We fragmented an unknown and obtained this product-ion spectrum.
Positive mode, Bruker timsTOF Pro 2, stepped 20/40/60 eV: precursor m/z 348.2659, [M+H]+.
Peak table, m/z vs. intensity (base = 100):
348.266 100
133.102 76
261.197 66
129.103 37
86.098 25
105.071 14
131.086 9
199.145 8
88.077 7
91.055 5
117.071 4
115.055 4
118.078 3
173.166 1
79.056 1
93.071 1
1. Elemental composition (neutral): C20H33N3O2
2. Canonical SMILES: CCC(C)(CNC(=O)NC(C)c1cc(C)ccc1C)N1CCOCC1
